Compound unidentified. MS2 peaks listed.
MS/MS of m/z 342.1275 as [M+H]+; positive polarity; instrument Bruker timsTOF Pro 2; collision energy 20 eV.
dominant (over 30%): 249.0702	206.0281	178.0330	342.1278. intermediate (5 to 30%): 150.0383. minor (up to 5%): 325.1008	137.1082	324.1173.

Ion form [M+H]+; neutral M computed as 342.1275 - 1.0073 = 341.1202.
Of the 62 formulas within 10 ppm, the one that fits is C18H19N3O2S (+1.2 ppm, RDBE 11).
Proposed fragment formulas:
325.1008 C18H17N2O2S+, loss of ammonia (H3N)
249.0702 C12H13N2O2S+, loss of C6H7N
206.0281 C10H8NO2S+, loss of C8H12N2
178.0330 C9H8NOS+, loss of C9H12N2O
150.0383 C8H8NS+, loss of C10H12N2O2
Cleavage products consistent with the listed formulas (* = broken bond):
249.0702 *CCNC(=O)CN1C(=O)CSc2ccccc21
206.0281 *C(=O)CN1C(=O)CSc2ccccc21
178.0330 *CN1C(=O)CSc2ccccc21
Hence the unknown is O=C(CN1C(=O)CSc2ccccc21)NCCNc1ccccc1, corresponding to C18H19N3O2S.
